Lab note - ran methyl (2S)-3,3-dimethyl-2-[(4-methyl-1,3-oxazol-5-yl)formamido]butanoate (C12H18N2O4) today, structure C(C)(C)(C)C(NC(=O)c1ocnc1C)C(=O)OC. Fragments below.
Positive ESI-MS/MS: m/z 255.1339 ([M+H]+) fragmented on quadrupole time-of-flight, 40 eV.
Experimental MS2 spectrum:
above 30% of base peak: [84.0445; 86.0966; 110.0239; 195.1132]
5-30%: [69.0700; 82.0289; 127.0501]
below 5%: [83.0367; 97.0771; 112.0764; 124.0752; 135.0671]
CCS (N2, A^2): 166.8
